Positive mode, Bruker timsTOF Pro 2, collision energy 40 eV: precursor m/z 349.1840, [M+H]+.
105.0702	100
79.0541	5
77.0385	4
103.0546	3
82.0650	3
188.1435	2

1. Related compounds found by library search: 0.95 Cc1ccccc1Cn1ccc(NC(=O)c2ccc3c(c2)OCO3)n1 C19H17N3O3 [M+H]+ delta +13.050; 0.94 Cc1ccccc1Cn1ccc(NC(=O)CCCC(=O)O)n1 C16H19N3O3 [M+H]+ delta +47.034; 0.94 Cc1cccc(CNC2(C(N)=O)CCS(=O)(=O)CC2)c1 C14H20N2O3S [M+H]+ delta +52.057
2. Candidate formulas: C18H22F2N4O (+1.6 ppm), C13H28F3N2O3P (-6.4 ppm), C14H28ClF3N2O2 (-6.9 ppm); 45 CHNOPSFCl formulas within 10 ppm
3. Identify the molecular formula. C18H22F2N4O
4. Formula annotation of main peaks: 105.0702 C8H9+, 103.0546 C8H7+, 79.0541 C6H7+, 77.0385 C6H5+
5. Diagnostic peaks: 77.0385 = phenyl
6. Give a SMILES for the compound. Cc1ccccc1CN1CCC(NC(=O)c2cc(C(F)F)[nH]n2)CC1
